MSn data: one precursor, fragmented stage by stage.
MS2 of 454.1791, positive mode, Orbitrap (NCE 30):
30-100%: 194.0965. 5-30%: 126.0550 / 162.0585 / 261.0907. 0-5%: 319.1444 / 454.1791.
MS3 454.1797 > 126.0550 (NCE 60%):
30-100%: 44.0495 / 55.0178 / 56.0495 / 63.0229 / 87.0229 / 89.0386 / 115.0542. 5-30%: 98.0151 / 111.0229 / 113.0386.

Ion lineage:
C24H28N3O4S+ -(C18H20N2O2S)-> C6H8NO2+
ADDUCT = [M+H]+
FORMULA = C24H27N3O4S
SMILES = O=C(NCCN1CCS(=O)(=O)CC1)C1CC(=O)N(c2ccc3c(c2)Cc2ccccc2-3)C1
